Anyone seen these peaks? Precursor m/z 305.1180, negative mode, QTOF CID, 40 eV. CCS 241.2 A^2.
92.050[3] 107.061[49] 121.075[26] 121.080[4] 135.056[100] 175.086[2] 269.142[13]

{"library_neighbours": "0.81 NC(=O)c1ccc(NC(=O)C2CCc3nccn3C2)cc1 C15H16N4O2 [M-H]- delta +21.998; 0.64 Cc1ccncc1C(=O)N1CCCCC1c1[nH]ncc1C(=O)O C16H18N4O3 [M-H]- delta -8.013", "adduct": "[M+Cl]-", "neutral_mass": "270.1481", "candidate_formulas": "C15H18N4O (+2.0 ppm), C15H26S2 (+3.7 ppm), C11H24ClFN2O2 (-9.0 ppm); 15 CHNOPSFCl formulas within 10 ppm", "formula": "C15H18N4O", "precursor_ion": "C15H18ClN4O-", "neutral_losses": "ClH (hydrogen chloride) to 269.142", "smiles": "NCc1cccc(NC(=O)C2CCc3cncn3C2)c1"}
